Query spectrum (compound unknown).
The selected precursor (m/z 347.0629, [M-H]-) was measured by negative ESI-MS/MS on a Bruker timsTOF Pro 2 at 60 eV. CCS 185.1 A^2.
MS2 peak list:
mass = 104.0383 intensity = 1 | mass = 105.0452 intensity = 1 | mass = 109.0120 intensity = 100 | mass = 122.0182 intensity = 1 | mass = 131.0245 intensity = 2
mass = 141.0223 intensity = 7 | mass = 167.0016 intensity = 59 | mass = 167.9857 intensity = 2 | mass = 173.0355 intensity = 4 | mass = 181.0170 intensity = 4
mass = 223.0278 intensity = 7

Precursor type [M-H]-; M(neutral) = 347.0629 + 1.0073 = 348.0702 Da.
formula_candidates=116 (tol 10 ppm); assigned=C17H17ClN2O2S; error=+0.7 ppm; rdbe=10
Breaking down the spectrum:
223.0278 C10H8ClN2O2-, loss of C7H8S
181.0170 C8H6ClN2O-, loss of C9H10OS
173.0355 C9H5N2O2-, loss of C8H11ClS
167.0016 C7H4ClN2O-, loss of C10H12OS
141.0223 C6H6ClN2-, loss of C11H10O2S
109.0120 C6H5S-, loss of C11H11ClN2O2
The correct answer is N-{4-chloro-3-[2-(phenylsulfanyl)acetamido]phenyl}propanamide, C17H17ClN2O2S, SMILES CCC(=O)Nc1ccc(Cl)c(NC(=O)CSc2ccccc2)c1.
